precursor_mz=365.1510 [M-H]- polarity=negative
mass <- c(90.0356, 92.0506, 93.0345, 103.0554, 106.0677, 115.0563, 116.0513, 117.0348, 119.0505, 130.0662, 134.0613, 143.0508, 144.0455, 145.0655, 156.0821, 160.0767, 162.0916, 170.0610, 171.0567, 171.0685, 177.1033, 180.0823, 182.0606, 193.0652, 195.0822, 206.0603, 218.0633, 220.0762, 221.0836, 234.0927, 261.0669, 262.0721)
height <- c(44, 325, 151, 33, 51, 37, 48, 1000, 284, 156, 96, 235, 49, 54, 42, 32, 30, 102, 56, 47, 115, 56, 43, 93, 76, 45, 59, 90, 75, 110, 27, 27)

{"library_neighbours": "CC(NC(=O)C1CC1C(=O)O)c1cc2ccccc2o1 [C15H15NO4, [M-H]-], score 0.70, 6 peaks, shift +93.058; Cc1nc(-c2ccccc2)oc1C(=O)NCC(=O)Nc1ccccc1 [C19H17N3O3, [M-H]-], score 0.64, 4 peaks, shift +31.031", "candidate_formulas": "C21H28ClFS (-0.4 ppm), C21H22N2O4 (+0.9 ppm), C15H31N2O2PS2 (+5.0 ppm), C12H27N6O3PS (-5.5 ppm), C11H21ClF2N10 (-6.7 ppm); 81 CHNOPSFCl formulas within 10 ppm", "formula": "C21H22N2O4", "smiles": "CCCN(C(=O)c1ccc(C(=O)O)c(C)n1)C(C)c1cc2ccccc2o1", "name": "6-{[1-(1-benzofuran-2-yl)ethyl](propyl)carbamoyl}-2-methylpyridine-3-carboxylic acid", "instrument": "Bruker timsTOF Pro 2", "collision_energy": "60 eV", "ccs": "200.7"}
